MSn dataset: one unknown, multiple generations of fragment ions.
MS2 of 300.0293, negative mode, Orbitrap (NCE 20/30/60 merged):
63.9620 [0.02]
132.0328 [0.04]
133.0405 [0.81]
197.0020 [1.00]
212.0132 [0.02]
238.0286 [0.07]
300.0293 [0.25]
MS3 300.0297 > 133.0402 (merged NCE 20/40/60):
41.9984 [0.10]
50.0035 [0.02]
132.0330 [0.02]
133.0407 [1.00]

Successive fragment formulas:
C10H10N3O6S- -(C3H5NO5S)-> C7H5N2O-
{"adduct": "[M-H]-", "formula": "C10H11N3O6S", "smiles": "O=C(O)C(CO)NS(=O)(=O)c1ccc2[nH]c(=O)[nH]c2c1"}
